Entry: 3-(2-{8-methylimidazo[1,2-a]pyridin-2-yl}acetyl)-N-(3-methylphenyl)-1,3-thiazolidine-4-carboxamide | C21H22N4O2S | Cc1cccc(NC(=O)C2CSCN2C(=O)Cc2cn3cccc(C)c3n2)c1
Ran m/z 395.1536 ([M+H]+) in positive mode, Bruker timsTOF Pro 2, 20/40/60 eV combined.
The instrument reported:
strong (>30%): 145.076 173.071 395.154
medium (5-30%): 119.061 260.085
weak (<5%): 88.021 92.050 185.071 191.082 288.081
CCS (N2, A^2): 192.6
